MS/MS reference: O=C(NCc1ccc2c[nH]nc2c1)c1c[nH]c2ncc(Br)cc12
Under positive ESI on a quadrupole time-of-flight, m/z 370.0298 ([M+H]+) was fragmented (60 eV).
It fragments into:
77.0391;34|91.0418;3|102.0467;5|103.0546;14|104.0498;14|116.0373;3|117.0450;4|118.0530;24|131.0608;100|144.0324;5|145.0400;8|167.9447;3|194.9549;6|195.9627;6|196.9711;7|222.9506;17
Collision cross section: 190.9
